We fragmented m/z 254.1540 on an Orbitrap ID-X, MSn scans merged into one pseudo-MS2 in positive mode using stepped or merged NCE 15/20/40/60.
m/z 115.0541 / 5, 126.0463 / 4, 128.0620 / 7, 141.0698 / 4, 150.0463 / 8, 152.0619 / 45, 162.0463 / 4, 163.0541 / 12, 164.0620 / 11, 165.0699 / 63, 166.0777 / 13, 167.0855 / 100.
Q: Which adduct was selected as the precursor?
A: [M+H]+
Q: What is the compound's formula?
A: C17H19NO
Q: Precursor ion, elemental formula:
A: C17H20NO+
Q: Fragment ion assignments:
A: 167.0855 C13H11+; 166.0777 C13H10+; 165.0699 C13H9+; 164.0620 C13H8+; 163.0541 C13H7+; 141.0698 C11H9+; 128.0620 C10H8+; 115.0541 C9H7+
Q: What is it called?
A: (2s,3r)-1-(diphenylmethyl)-2-methylazetidin-3-ol
Q: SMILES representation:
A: CC1C(O)CN1C(c1ccccc1)c1ccccc1
